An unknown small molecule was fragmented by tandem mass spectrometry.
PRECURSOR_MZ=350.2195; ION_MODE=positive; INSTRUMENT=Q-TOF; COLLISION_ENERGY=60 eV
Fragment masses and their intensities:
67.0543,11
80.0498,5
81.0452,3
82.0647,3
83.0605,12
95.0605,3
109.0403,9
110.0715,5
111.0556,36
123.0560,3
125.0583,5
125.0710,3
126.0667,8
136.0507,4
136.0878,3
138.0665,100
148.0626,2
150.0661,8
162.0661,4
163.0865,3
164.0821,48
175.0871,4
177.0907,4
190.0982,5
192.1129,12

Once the [M+H]+ adduct is accounted for, M = 350.2195 - 1.0073 = 349.2122 Da.
Only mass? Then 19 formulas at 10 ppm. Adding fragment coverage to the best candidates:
C17H27N5O3 +2.4 ppm, 100%
C15H24FN9 -4.7 ppm, 95%
C22H27N3O -9.1 ppm, 100%
C14H29ClFN7 -10.0 ppm, 98%
Fragments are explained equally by C17H27N5O3 and C22H27N3O; identified formula C17H27N5O3 (+2.4 ppm, RDBE 7).
Candidate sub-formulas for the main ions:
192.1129 C10H14N3O+, loss of C7H14N2O2
164.0821 C8H10N3O+, loss of C9H18N2O2
138.0665 C6H8N3O+, loss of C11H20N2O2
111.0556 C5H7N2O+, loss of C12H21N3O2
83.0605 C4H7N2+, loss of C13H21N3O3
Fragments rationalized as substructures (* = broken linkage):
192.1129 *C1CCN(c2nccn(C)c2=O)CC1
111.0556 *c1nccn(C)c1=O
Identified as C(=O)(NC1CCN(c2nccn(C)c2=O)CC1)NC(COC)C1CC1 (molecular formula C17H27N5O3).
